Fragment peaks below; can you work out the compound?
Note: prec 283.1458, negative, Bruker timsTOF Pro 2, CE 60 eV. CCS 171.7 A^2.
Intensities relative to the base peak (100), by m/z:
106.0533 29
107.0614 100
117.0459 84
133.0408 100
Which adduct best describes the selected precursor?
[M-H]-
Top-ranked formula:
C17H20N2O2
Canonical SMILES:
N(C(=O)C(C)O)c1ccccc1NCc1ccccc1C
